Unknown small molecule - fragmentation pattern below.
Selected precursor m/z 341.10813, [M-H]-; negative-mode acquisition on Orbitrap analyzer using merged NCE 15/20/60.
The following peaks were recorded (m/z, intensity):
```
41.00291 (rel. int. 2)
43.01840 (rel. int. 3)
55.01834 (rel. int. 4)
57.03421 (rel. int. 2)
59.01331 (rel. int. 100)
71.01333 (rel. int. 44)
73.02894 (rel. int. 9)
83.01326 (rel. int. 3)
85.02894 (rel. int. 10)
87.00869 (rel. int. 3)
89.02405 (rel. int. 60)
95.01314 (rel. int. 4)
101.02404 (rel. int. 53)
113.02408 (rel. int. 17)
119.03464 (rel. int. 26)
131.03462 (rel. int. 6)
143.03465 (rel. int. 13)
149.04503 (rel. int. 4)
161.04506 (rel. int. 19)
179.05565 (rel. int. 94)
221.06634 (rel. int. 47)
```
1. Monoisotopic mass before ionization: 342.1162
2. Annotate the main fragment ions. 179.05565 C6H11O6-; 89.02405 C3H5O3-; 59.01331 C2H3O2-
3. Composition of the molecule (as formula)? C12H22O11
4. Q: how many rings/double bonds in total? 2
5. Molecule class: Organooxygen compounds
6. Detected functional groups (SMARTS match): alcohol; glycoside
7. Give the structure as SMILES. OCC1OC(OCC2OC(O)(CO)C(O)C2O)C(O)C(O)C1O
8. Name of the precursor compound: 6-O-alpha-D-glucopyranosyl-beta-D-fructofuranose
